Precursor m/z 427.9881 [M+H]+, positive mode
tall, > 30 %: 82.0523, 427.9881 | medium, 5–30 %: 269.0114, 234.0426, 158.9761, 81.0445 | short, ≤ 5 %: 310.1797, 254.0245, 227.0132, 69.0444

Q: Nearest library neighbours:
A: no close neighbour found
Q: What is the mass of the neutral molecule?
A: 426.9813
Q: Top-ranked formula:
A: C18H13Cl4N3O
Q: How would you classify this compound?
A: Halobenzenes
Q: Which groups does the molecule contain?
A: benzene ring, imidazole, aryl chloride
Q: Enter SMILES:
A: Clc1ccc(CON=C(Cn2ccnc2)c2ccc(Cl)cc2Cl)c(Cl)c1
Q: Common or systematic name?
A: oxiconazole
Q: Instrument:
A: Orbitrap ID-X
Q: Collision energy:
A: 20% (normalized)
